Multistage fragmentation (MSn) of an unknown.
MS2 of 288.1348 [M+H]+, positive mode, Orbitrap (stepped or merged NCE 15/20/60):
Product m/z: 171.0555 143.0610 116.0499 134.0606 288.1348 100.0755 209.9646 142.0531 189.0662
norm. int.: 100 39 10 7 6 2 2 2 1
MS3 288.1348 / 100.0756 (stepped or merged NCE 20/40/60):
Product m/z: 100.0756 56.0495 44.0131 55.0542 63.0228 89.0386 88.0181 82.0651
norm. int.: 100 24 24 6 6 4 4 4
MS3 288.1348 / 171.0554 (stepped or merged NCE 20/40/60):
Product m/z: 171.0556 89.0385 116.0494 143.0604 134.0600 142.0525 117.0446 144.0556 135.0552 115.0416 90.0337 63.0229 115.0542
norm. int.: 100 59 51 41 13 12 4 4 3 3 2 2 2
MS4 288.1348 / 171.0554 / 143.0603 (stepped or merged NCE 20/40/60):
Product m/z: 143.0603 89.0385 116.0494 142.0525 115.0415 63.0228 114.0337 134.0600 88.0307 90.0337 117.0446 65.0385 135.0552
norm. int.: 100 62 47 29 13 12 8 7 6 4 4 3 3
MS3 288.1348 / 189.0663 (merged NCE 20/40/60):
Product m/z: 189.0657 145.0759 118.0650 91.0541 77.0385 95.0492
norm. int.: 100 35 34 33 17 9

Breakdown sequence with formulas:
C15H18N3O3+, minus C10H8N2O2 gives C5H10NO+
C15H18N3O3+, minus C5H11NO2 gives C10H7N2O+, minus CO gives C9H7N2+
- Provide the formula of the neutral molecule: C15H17N3O3
- Annotated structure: O=C(O)CCCCNC(=O)c1ccc(-c2ccn[nH]2)cc1
